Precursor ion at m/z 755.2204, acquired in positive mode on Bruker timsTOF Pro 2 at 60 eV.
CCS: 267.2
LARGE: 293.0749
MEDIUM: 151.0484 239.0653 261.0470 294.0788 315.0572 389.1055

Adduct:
[2M+Na]+
Formula:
C19H18N4O2S
Which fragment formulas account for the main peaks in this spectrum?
151.0484 C5H8N2NaO2+
In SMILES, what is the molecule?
CNC(=O)NC(=O)CCSc1nnc(-c2ccccc2)c2ccccc12
